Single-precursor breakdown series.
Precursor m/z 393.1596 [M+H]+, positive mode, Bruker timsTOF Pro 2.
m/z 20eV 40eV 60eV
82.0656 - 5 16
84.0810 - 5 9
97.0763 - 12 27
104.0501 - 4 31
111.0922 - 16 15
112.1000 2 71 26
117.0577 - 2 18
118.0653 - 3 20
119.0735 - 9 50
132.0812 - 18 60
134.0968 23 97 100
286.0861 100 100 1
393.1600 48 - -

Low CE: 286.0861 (C11H16N3O4S+) most intense. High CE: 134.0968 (C9H12N+) most intense.
Major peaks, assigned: 286.0861 C11H16N3O4S+; 134.0968 C9H12N+; 132.0812 C9H10N+; 119.0735 C8H9N+; 118.0653 C8H8N+; 117.0577 C8H7N+; 112.1000 C6H12N2+; 111.0922 C6H11N2+
MolecularFormula: C18H24N4O4S
Any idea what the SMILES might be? CN(CCN1CCN(S(=O)(=O)c2ccc(C(N)=O)o2)CC1)c1ccccc1
